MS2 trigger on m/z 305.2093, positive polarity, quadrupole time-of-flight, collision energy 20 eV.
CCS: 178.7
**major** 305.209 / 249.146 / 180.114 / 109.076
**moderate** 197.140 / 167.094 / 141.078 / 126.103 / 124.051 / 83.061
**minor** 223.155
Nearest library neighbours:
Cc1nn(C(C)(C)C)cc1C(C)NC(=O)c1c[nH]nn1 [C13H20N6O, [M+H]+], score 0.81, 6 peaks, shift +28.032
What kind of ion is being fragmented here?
[M+H]+
Formula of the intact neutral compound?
C15H24N6O
Double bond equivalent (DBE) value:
7
Resolved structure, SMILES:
CCC(C)n1ncc(NC(=O)NC(C)c2cnn(C)c2)c1C
